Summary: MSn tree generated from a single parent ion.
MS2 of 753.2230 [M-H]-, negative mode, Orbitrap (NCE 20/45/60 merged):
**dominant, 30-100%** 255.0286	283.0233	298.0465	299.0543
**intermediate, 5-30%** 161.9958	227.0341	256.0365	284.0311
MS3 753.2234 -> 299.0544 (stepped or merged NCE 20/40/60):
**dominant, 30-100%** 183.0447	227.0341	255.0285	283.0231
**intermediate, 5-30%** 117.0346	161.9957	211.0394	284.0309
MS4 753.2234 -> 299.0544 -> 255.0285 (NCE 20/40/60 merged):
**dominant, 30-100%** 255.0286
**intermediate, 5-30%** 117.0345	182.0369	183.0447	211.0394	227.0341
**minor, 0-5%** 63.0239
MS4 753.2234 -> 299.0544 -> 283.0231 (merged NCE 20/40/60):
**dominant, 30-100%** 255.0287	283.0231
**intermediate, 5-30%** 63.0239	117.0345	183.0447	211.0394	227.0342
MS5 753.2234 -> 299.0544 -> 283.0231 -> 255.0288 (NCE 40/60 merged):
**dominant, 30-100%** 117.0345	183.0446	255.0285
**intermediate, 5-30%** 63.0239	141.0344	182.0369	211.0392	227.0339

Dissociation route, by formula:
C34H41O19- -(C18H30O13)-> C16H11O6- -(C2H4O)-> C14H7O5-
C34H41O19- -(C18H30O13)-> C16H11O6- -(CH4)-> C15H7O6- -(CO)-> C14H7O5-
formula	C34H42O19
np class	Shikimates and Phenylpropanoids > Flavonoids
smiles	COc1cc(O)c2c(=O)c(OC3OC(COC4OC(C)C(O)C(OC5OC(C)C(O)C(O)C5O)C4O)C(O)C(O)C3O)c(-c3ccc(O)cc3)oc2c1
name	Catharticin
